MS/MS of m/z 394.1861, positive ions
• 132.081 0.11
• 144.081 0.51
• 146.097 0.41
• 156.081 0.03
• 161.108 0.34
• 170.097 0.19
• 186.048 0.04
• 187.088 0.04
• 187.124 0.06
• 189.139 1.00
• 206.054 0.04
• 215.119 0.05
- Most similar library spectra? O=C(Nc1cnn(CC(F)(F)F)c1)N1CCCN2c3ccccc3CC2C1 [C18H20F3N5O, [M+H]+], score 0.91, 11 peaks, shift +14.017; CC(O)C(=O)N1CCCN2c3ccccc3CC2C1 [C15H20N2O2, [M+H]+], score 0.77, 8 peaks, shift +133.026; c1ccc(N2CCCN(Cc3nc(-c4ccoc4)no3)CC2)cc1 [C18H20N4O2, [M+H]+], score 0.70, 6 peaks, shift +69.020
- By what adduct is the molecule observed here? [M+H]+
- Formula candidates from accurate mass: C19H22F3N5O (+3.0 ppm), C10H29Cl2N9O3 (+4.5 ppm), C21H25F2NO4 (+9.3 ppm); 82 CHNOPSFCl formulas within 10 ppm
- What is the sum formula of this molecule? C19H22F3N5O
- Major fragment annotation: 215.119 C13H15N2O+, 206.054 C7H7F3N3O+, 187.088 C11H11N2O+, 186.048 C7H6F2N3O+, 132.081 C9H10N+
- Which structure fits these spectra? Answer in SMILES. N1(C(=O)Nc2cnn(CC)c2C(F)(F)F)CCCN2c3ccccc3CC2C1
- Instrument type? Bruker timsTOF Pro 2
- CE: 40 eV
- Collision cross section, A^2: 187.7
